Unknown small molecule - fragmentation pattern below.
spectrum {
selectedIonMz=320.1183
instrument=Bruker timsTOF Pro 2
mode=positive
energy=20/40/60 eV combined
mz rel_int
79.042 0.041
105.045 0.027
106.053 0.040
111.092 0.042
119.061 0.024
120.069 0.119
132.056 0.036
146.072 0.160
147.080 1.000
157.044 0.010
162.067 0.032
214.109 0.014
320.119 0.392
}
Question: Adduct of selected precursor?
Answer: [M+H]+
Question: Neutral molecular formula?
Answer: C14H17N5O2S
Question: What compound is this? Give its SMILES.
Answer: Cc1nc2cc(NS(=O)(=O)c3cn(C(C)C)cn3)ccc2[nH]1
